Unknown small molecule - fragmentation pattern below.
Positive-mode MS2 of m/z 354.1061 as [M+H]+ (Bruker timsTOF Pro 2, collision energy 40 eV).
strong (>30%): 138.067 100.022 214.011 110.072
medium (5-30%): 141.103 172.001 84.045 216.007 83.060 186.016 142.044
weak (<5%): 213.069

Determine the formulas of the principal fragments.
214.011 C7H8N3OS2+, 172.001 C5H6N3S2+, 141.103 C7H13N2O+
Note: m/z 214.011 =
C7H8N3OS2+
What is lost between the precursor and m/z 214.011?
C7H12N2O
So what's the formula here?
C14H19N5O2S2
Detected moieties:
amide, aniline nitrogen, thioether
Structure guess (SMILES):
CC(C)(C)c1cc(NC(=O)CSc2nnc(NC3CC3)s2)on1
